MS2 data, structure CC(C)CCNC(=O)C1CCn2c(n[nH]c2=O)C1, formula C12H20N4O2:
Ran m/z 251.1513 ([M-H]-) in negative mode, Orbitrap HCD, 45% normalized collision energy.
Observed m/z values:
MZ | INTENSITY | assignment
---: | ---: | ---:
41.9981 | 80 | CNO-
97.0276 | 59 | C3H3N3O-
121.0399 | 13 | C6H5N2O-
137.0353 | 12 | C6H5N2O2-
138.0667 | 100 | C6H8N3O-
164.0460 | 24 | C7H6N3O2-
